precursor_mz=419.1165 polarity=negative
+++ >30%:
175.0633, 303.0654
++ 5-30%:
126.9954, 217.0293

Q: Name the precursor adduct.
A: [M-H]-
Q: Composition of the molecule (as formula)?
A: C24H21ClN2O3
Q: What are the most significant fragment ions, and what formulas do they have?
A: 303.0654 C16H14ClNO3-, 126.9954 C6H4ClO-
Q: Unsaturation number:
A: 15
Q: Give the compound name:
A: AMPK activator 4
Q: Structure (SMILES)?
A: CC(C)(Oc1ccc(Cl)cc1)C(=O)Nc1ccc(OCc2ccc(C#N)cc2)cc1
Q: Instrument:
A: Orbitrap ID-X
Q: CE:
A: NCE 20%
